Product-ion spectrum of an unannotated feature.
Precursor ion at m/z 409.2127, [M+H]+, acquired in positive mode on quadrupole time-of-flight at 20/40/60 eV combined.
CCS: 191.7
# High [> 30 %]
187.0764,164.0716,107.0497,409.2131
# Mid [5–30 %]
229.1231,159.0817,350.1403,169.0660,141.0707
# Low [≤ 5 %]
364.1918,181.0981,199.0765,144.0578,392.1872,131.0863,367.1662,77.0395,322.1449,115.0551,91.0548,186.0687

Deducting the [M+H]+ adduct from the precursor gives 409.2127 - 1.0073 = 408.2054 Da.
Candidates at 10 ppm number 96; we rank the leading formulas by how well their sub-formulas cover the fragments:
C24H28N2O4 +1.3 ppm, 100%
C19H29ClN6O2 +3.4 ppm, 100%
C18H29N6O3P +3.8 ppm, 100%
Equal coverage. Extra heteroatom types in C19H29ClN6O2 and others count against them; C24H28N2O4 stands (+1.3 ppm, RDBE 12).
Taking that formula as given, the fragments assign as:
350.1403 C21H20NO4+, loss of C3H9N
229.1231 C15H17O2+, loss of C9H12N2O2
187.0764 C12H11O2+, loss of C12H18N2O2
169.0660 C12H9O+, loss of C12H20N2O3
164.0716 C9H10NO2+, loss of C15H19NO2
159.0817 C11H11O+, loss of C13H18N2O3
107.0497 C7H7O+, loss of C17H22N2O3
The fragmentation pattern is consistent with CC(C)c1ccc2c(c1)C1(CCO2)CC1C(=O)NCc1cccc(OCC(N)=O)c1, formula C24H28N2O4.
